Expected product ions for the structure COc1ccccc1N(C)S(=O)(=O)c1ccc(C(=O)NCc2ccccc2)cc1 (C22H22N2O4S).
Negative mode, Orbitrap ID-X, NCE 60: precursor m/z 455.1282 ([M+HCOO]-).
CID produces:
<mz>209.0847 44.9977 139.9936 63.9620 150.0193 136.0764 122.0248 140.0350 224.1084 240.1030</mz>
<intensity>100 84 68 16 7 7 6 4 4 3</intensity>
